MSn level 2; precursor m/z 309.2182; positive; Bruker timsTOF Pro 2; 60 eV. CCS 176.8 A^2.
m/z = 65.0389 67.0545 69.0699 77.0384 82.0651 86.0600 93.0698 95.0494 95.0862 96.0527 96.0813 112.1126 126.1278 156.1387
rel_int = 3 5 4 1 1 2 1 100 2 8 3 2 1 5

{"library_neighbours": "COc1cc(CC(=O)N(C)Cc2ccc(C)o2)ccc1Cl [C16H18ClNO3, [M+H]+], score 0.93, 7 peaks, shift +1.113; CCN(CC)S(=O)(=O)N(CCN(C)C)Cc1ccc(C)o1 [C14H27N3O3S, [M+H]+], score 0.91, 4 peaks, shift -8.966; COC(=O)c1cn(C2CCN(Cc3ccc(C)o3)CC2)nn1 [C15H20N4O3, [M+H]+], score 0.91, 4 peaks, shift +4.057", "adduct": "[M+H]+", "neutral_mass": "308.2100", "candidate_formulas": "C17H28N2O3 (+3.0 ppm), C15H25FN6 (-5.0 ppm), C17H31ClF2 (+8.7 ppm); 14 CHNOPSFCl formulas within 10 ppm", "formula": "C17H28N2O3", "fragments": "156.1387 C9H18NO+, 95.0494 C6H7O+, 67.0545 C5H7+", "smiles": "CCCC1(CO)CCN(CC(=O)N(C)Cc2ccc(C)o2)C1"}
